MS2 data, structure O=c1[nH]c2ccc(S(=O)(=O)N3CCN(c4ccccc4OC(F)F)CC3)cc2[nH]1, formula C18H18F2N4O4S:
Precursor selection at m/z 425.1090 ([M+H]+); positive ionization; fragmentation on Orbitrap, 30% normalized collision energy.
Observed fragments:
moz:161.107 | I:26 | ann:C10H13N2+ / moz:180.106 | I:8 /
moz:186.072 | I:100 | ann:C9H10F2NO+ / moz:187.087 | I:7 | ann:C11H11N2O+ /
moz:189.102 | I:7 | ann:C11H13N2O+ / moz:197.002 | I:5 | ann:C7H5N2O3S+ /
moz:207.093 | I:26 | ann:C11H12FN2O+ / moz:208.101 | I:6 /
moz:227.099 | I:7 | ann:C11H13F2N2O+ / moz:228.107 | I:73 /
moz:405.102 | I:5 | ann:C18H18FN4O4S+ / moz:425.108 | I:5 | ann:C18H19F2N4O4S+
